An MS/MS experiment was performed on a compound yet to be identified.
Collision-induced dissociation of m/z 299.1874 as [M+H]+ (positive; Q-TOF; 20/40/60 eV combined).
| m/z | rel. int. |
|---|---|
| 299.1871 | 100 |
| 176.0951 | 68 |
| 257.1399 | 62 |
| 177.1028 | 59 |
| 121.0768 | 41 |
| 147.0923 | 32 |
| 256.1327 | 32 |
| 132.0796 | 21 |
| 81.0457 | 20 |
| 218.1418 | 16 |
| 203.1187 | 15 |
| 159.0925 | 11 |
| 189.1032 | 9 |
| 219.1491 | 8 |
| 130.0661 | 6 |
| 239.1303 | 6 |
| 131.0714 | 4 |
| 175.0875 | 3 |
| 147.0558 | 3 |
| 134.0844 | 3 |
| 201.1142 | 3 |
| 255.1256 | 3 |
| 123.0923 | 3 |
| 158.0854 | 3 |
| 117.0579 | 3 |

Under [M+H]+, neutral M equals 299.1874 - 1.0073 = 298.1801 Da.
17 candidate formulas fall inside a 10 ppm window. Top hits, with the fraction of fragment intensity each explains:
C9H24ClFN8 +1.6 ppm, 60%
C17H22N4O +2.6 ppm, 94%
C15H27N2O2P -3.0 ppm, 61%
We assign C17H22N4O, which fits the MS/MS peaks best (+2.6 ppm; RDBE = 9).
Product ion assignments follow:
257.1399 C14H17N4O+, loss of propene (C3H6)
177.1028 C10H13N2O+, loss of C7H10N2
176.0951 C10H12N2O+, loss of C7H11N2
147.0923 C9H11N2+, loss of C8H12N2O
121.0768 C7H9N2+, loss of C10H14N2O
Fragments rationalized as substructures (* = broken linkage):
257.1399 *n1nccc1CNc1ccc2c(c1)CCCC(=O)N2
177.1028 *Nc1ccc2c(c1)CCCC(=O)N2
176.0951 *Nc1ccc2c(c1)CCCC(=O)N2
121.0768 *Cc1ccnn1C(C)C
The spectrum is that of 7-({[1-(propan-2-yl)-1H-pyrazol-5-yl]methyl}amino)-2,3,4,5-tetrahydro-1H-1-benzazepin-2-one, C17H22N4O, SMILES CC(C)n1nccc1CNc1ccc2c(c1)CCCC(=O)N2.
